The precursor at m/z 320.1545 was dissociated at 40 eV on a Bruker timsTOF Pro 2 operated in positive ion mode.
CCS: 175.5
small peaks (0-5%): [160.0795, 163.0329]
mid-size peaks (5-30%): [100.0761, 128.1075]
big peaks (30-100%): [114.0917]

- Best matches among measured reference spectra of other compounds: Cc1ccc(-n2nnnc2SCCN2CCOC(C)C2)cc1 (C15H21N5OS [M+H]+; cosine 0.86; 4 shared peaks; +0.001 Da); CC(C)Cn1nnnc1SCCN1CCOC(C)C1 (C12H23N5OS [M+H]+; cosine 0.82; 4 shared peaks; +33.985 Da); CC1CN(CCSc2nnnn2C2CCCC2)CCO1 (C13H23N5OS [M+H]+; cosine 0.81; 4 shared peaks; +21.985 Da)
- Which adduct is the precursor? [M+H]+
- Neutral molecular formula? C15H21N5OS
- Degrees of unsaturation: 8
- Which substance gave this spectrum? 3-methyl-4-(2-{[1-(3-methylphenyl)-1H-1,2,3,4-tetrazol-5-yl]sulfanyl}ethyl)morpholine
- Inferred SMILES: C1CN(CCSc2nnnn2-c2cccc(C)c2)C(C)CO1
